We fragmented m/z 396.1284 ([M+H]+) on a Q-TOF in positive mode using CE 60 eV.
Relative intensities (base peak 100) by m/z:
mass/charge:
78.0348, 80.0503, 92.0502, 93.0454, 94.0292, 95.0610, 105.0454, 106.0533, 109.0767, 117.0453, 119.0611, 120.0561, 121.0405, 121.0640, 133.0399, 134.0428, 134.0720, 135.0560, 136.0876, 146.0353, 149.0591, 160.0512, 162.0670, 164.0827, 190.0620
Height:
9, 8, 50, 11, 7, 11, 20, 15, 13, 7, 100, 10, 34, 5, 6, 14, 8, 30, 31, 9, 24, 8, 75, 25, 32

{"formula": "C17H16F3N5O3", "smiles": "Cn1nc(-c2ccco2)cc1NC(=O)NCc1ccc(OCC(F)(F)F)nc1"}
